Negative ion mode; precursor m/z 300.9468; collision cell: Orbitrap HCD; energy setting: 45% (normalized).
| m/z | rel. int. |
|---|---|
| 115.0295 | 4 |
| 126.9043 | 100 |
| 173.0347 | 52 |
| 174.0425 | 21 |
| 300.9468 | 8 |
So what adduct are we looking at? [M-H]-
Which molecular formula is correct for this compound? C9H7IN2O2
Deduced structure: c1cc(C(=O)OC)cc2c(I)[nH]nc12
